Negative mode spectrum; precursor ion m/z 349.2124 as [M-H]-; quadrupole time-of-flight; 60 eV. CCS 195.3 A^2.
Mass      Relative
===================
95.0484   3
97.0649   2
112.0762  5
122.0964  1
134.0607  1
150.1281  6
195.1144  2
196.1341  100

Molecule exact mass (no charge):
350.2206
What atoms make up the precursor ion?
C19H29N2O4-
Which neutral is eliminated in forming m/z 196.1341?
C8H11NO2
What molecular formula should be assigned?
C19H30N2O4
RDBE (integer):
6
Structure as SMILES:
O=C(O)C1CC(C2CCCCC2)CN1C(=O)CN1CCCCCC1=O
